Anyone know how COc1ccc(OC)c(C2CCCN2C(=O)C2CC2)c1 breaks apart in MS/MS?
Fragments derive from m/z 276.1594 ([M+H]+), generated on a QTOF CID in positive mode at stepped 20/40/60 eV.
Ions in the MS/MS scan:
69.033:209[C4H5O+] 70.065:999[C4H8N+] 121.065:318[C8H9O+] 138.092:750[C8H12NO+] 161.060:247[C10H9O2+] 191.107:763[C12H15O2+] 208.134:310[C12H18NO2+] 276.160:203[C16H22NO3+]
